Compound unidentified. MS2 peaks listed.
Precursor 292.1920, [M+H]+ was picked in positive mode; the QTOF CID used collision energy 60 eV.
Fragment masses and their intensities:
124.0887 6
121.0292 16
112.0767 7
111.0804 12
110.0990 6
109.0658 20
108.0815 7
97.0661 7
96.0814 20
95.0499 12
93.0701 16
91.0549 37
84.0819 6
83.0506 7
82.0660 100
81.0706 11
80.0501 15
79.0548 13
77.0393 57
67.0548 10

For [M+H]+ the neutral molecule weighs 292.1920 - 1.0073 = 291.1847.
10 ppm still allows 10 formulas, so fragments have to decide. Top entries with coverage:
C10H25N7OS +2.0 ppm, 74%
C15H22FN5 -4.1 ppm, 81%
C17H25NO3 +4.4 ppm, 98%
C11H26N5O2P +7.9 ppm, 70%
The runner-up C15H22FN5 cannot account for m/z 109.0658, which C17H25NO3 explains as C7H9O+.
Formula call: C17H25NO3 | +4.4 ppm | RDBE 6
Observed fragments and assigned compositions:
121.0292 C7H5O2+, loss of C10H21NO
109.0658 C7H9O+, loss of C10H17NO2
96.0814 C6H10N+, loss of C11H16O3
93.0701 C7H9+, loss of C10H17NO3
91.0549 C7H7+, loss of C10H19NO3
82.0660 C5H8N+, loss of C12H18O3
77.0393 C6H5+, loss of C11H21NO3; phenyl
Likely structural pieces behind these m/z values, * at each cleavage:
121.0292 *Oc1ccccc1OC
109.0658 *c1ccccc1OC
77.0393 *c1ccccc1*
Answer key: 2-[2-(2-methoxyphenoxy)ethyl]-7-oxa-2-azaspiro[4.5]decane (C17H25NO3); SMILES COc1ccccc1OCCN1CCC2(CCCOC2)C1
